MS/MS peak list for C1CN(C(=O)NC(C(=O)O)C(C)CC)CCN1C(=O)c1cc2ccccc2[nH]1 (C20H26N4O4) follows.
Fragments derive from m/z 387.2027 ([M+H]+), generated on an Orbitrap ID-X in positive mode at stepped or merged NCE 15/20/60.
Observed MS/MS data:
  [144.0440,100] "C9H6NO+"
  [226.1550,50] "C11H20N3O2+"
  [198.1600,32] "C10H20N3O+"
  [230.1288,31] "C13H16N3O+"
  [87.0915,26] "C4H11N2+"
  [113.0707,16] "C5H9N2O+"
  [341.1971,16] "C19H25N4O2+"
  [387.2025,8] "C20H27N4O4+"
